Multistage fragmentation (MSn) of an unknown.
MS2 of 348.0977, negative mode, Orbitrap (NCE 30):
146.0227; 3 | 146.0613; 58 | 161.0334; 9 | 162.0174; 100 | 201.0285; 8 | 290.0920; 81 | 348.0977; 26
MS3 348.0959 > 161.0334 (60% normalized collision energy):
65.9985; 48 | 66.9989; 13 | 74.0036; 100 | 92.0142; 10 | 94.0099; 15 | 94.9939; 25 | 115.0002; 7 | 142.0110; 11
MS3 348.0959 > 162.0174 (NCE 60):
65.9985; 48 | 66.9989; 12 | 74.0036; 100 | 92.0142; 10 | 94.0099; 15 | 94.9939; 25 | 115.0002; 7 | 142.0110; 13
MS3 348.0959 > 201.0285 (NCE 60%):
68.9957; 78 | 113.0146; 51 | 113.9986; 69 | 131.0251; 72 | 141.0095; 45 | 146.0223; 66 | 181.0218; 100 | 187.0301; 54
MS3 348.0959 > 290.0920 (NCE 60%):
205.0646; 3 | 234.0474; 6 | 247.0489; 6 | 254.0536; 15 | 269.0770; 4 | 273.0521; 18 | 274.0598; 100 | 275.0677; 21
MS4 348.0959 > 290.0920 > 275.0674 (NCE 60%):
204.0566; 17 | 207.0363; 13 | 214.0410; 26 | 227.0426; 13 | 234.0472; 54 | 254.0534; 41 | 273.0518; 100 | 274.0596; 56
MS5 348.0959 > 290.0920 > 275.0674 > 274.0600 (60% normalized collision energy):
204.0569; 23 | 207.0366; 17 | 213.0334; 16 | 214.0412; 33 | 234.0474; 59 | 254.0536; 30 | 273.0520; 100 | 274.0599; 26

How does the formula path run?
C17H13F3N3O2- -(C11H9NO2)-> C6H4F3N2-
C17H13F3N3O2- -(C9H9NO)-> C8H4F3N2O-
C17H13F3N3O2- -(C2H2O2)-> C15H11F3N3- -(CH3)-> C14H8F3N3- -(H)-> C14H7F3N3-
Adduct	[M-H]-
Formula	C17H14F3N3O2
Smiles	Cn1ccc2c(OCC(=O)Nc3ccc(C(F)(F)F)nc3)cccc21
Name	EiM08-38345
